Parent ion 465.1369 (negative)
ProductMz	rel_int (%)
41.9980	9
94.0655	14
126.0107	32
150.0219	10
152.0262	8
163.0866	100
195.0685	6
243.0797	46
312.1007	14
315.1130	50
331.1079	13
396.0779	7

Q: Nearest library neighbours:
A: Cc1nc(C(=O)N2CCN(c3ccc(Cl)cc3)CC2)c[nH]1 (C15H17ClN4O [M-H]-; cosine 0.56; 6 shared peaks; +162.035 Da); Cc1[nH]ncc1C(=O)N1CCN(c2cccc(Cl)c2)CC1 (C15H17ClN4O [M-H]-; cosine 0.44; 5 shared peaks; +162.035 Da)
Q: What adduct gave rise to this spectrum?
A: [M-H]-
Q: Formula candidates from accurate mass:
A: C21H27ClN4O4S (0.0 ppm), C16H30ClF2N2O7P (-1.2 ppm), C13H24FN10O4PS (+3.7 ppm); 166 CHNOPSFCl formulas within 5 ppm
Q: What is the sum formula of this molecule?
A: C21H27ClN4O4S
Q: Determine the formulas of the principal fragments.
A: 396.0779 C17H19ClN3O4S-, 195.0685 C10H12ClN2-, 41.9980 CNO-
Q: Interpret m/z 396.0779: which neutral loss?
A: C4H7N
Q: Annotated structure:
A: Cc1[nH]c(C(=O)N2CCN(c3cccc(Cl)c3)CC2)c(C)c1S(=O)(=O)N1CCOCC1
Q: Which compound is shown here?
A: 4-({5-[4-(3-CHLOROPHENYL)PIPERAZINE-1-CARBONYL]-2,4-DIMETHYL-1H-PYRROL-3-YL}SULFONYL)MORPHOLINE
Q: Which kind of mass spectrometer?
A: Orbitrap ID-X
Q: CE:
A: NCE 60%
